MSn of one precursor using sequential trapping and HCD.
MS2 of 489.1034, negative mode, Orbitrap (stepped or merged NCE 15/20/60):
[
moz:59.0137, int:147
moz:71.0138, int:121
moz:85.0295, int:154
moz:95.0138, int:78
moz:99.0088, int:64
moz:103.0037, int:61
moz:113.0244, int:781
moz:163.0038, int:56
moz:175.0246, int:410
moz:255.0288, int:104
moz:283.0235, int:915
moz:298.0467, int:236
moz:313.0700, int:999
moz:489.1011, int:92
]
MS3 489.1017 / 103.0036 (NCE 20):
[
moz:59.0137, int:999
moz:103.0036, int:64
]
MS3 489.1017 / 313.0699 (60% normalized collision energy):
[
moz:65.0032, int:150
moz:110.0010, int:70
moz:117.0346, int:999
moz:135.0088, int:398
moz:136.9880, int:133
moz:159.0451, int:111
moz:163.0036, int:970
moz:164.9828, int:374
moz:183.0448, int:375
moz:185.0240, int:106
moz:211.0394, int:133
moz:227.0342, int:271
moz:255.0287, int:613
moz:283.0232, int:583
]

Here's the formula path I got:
C23H21O12-, minus C20H18O8 gives C3H3O4-
C23H21O12-, minus C6H8O6 gives C17H13O6-
Q: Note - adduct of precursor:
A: [M-H]-
Q: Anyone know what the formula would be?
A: C23H22O12
Q: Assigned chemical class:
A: Phenylpropanoids and polyketides > Flavonoids > Flavonoid glycosides
Q: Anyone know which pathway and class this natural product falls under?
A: Shikimates and Phenylpropanoids / Flavonoids
Q: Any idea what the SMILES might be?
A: COc1ccc(-c2cc(=O)c3c(O)c(OC)c(OC4OC(C(=O)O)C(O)C(O)C4O)cc3o2)cc1
Q: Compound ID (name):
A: Comanthoside B
